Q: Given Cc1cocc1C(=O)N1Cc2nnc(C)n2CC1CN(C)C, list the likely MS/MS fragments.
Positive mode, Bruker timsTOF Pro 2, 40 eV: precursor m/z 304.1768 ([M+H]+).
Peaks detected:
mass/charge: 96.0558,109.0287,122.0610,134.0606,164.0709,204.0772,259.1191
RA: 5.2,100.0,4.9,5.8,8.5,4.8,24.8
annotation: C4H6N3+,C6H5O2+,C7H8NO+,C8H8NO+,C9H10NO2+,C10H10N3O2+,C13H15N4O2+
